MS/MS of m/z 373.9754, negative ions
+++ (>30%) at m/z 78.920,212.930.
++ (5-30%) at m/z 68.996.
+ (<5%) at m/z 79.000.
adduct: [M-H]-
neutral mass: 374.9830
formula: C13H9BrF3N3O2
fragments: 212.930 C6H2BrN2O2-; 78.920 Br-; 68.996 CF3-
smiles: O=C(Nc1cc(Br)cnc1OCC(F)(F)F)c1ccncc1
instrument: Bruker timsTOF Pro 2
collision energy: 60 eV
ccs: 169.0
